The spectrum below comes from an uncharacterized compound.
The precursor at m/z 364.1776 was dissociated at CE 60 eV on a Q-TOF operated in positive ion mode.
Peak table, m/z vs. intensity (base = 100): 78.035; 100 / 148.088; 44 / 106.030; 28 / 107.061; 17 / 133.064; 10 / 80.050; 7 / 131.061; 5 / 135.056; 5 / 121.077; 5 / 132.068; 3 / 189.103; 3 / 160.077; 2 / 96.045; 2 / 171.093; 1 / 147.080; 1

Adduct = [M+H]+
Formula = C20H21N5O2
Smiles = Cc1n[nH]c2cc(NC(=O)C3CCN(C(=O)c4ccccn4)CC3)ccc12
Name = N-(3-methyl-1H-indazol-6-yl)-1-(pyridine-2-carbonyl)piperidine-4-carboxamide
